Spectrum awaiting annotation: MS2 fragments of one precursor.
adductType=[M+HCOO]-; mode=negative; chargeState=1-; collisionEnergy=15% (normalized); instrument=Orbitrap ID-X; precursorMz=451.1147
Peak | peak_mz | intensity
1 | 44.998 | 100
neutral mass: 406.1163
formula: C20H20F2N2O3S
smiles: c1(C(NCc2c(C)noc2C)c2cccc(S(C)(=O)=O)c2)cc(F)ccc1F
